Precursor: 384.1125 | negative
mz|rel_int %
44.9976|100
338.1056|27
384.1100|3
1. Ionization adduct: [M+HCOO]-
2. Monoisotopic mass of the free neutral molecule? 339.1138
3. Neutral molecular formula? C19H18ClN3O
4. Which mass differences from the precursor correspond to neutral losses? CH2O2 (formic acid from the adduct) to 338.1056
5. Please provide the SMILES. CC(NC(=O)Cc1cccn1-c1cccc(Cl)c1)c1cccnc1
6. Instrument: Orbitrap ID-X
7. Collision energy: stepped or merged NCE 15/20/60
